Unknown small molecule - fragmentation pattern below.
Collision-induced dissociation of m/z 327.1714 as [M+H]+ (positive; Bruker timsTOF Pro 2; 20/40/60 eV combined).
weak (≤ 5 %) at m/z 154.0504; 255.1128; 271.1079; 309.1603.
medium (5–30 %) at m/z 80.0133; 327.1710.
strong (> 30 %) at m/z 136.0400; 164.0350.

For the [M+H]+ case the neutral comes to 327.1714 - 1.0073 = 326.1641 Da.
39 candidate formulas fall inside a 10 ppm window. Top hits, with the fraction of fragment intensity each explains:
C16H23FN2O4 -0.2 ppm, 97%
C12H22N8OS +1.2 ppm, 100%
C19H22N2O3 +3.3 ppm, 100%
C14H23ClN6O +5.9 ppm, 100%
C13H23N6O2P +6.5 ppm, 100%
Tie-break: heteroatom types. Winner C19H22N2O3 (+3.3 ppm, RDBE 10); runner-up C12H22N8OS needs more element kinds.
Fragment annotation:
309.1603 C19H21N2O2+, loss of water (H2O)
255.1128 C15H15N2O2+, loss of C4H8O
164.0350 C8H6NO3+, loss of C11H17N
136.0400 C7H6NO2+, loss of C12H17NO
80.0133 C4H2NO+, loss of C15H21NO2
Suggested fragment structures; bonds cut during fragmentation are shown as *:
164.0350 *C(=O)c1ccc2c(n1)OCCO2
136.0400 *c1ccc2c(n1)OCCO2
Correct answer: Cc1ccc(N(CC(C)C)C(=O)c2ccc3c(n2)OCCO3)cc1 with formula C19H22N2O3
